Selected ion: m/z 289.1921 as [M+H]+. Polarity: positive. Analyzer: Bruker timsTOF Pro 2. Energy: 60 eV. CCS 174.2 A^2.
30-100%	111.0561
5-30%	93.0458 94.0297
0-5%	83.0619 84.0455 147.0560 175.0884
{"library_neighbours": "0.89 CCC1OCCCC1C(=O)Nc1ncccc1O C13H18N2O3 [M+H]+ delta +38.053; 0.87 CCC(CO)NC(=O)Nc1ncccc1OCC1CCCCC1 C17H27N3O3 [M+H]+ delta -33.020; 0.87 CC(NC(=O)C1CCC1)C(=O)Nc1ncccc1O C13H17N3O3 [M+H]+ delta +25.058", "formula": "C17H24N2O2", "precursor_ion": "C17H25N2O2+", "fragments": "147.0560 C8H7N2O+; 111.0561 C5H7N2O+; 94.0297 C5H4NO+; 93.0458 C5H5N2+", "rdbe": "7", "smiles": "O=C(Nc1ncccc1OCC1CCCCC1)C1CCC1"}
